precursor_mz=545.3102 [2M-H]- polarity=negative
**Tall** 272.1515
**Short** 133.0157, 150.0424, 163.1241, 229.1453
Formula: C14H19N5O
Rdbe: 8
Smiles: O=c1nc(NCC2CC3CCC2CC3)[nH]c2[nH]ncc12
Name: 6-[({bicyclo[2.2.2]octan-2-yl}methyl)amino]-1H,4H,7H-pyrazolo[3,4-d]pyrimidin-4-one
Instrument: Bruker timsTOF Pro 2
Collision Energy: 60 eV
Ccs: 243.5
